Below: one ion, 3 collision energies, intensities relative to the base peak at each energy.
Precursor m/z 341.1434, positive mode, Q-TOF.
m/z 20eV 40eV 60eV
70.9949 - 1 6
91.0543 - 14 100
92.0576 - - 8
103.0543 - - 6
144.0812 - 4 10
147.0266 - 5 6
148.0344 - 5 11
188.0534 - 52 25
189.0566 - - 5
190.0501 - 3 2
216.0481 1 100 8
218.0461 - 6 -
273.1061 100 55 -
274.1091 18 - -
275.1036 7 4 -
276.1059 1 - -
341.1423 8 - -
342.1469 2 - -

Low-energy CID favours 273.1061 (C15H17N2OS+), whereas high-energy CID favours 91.0543 (C7H7+).
1. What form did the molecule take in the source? [M+H]+
2. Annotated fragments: 273.1061 C15H17N2OS+, 216.0481 C12H10NOS+, 188.0534 C11H10NS+, 91.0543 C7H7+
3. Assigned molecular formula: C18H20N4OS
4. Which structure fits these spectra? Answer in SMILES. Cc1nc(Cc2ccccc2)sc1C(=O)NC(C)Cn1ccnc1
